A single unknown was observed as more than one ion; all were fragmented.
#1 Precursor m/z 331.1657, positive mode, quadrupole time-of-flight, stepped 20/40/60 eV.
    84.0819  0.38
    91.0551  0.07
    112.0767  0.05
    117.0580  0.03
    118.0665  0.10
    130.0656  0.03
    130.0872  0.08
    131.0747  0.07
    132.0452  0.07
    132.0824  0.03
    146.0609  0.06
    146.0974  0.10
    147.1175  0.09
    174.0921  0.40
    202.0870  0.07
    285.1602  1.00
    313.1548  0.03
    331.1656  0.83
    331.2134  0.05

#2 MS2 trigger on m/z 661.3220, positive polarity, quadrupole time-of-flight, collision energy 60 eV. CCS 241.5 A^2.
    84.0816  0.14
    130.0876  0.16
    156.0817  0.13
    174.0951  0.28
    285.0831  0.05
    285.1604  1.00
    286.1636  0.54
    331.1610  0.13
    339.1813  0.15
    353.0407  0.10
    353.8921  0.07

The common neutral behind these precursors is 330.1584 from 331.1657 as [M+H]+, 330.1574 from 661.3220 as [2M+H]+.
Question: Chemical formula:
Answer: C18H22N2O4
Question: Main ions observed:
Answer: from the [2M+H]+ precursor, 285.1604 C17H21N2O2+; 156.0817 C11H10N+; 130.0876 C6H12NO2+; 84.0816 C5H10N+
Question: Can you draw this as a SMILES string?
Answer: Cc1ccc(N2CCC(C(=O)N3CCC(C)(C(=O)O)C3)C2=O)cc1
